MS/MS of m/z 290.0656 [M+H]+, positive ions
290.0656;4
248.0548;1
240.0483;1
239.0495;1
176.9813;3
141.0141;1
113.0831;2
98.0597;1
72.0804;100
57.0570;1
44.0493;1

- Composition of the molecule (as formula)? C12H13F2NO3S
- Which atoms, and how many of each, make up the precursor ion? C12H14F2NO3S+
- SMILES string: O=S(=O)(CC(=O)N(C)C1CC1)c1cc(F)ccc1F
- Instrument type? Orbitrap ID-X
- Collision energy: NCE 20
